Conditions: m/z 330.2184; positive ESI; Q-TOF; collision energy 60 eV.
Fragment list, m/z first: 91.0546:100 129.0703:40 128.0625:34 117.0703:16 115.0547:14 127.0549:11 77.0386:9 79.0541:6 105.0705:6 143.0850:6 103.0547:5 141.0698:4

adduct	[M+H]+
neutral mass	329.2103
precursor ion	C19H28N3O2+
fragments	129.0703 C10H9+; 128.0625 C10H8+; 91.0546 C7H7+
formula	C19H27N3O2
rdbe	8
smiles	CC(C)c1noc(CNC(c2ccccc2)C2(CO)CCCC2)n1
